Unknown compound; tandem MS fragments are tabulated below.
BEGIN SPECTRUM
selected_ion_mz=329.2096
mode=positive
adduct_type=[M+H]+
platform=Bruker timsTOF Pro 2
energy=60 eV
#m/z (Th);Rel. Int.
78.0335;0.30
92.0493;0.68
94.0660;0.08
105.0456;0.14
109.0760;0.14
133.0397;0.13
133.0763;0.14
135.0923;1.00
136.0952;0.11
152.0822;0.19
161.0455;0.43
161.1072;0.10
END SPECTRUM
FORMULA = C17H24N6O
GROUPS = aniline nitrogen, urea, pyridine, piperazine, pyrazole
SMILES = Cc1ccnc(N2CCN(C(=O)Nc3c(C)nn(C)c3C)CC2)c1
